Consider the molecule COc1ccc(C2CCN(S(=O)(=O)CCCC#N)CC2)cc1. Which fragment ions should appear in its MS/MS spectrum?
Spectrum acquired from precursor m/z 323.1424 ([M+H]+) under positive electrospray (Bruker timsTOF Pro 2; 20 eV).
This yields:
# m/z int Ion
68.0494 28 C4H6N+
82.0652 46 C5H8N+
83.0729 224 C5H9N+
84.0803 57 C5H10N+
109.0646 42 C7H9O+
151.1236 102
161.0387 999
163.0345 47
190.1231 118 C12H16NO+
191.1309 262 C12H17NO+
215.0856 895 C9H15N2O2S+
217.0821 57
259.1811 132
323.1422 298 C16H23N2O3S+
